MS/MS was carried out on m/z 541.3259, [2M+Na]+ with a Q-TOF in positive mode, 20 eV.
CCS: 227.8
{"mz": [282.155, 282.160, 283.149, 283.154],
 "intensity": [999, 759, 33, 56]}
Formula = C15H21N3O
Fragments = 282.155 C15H21N3NaO+
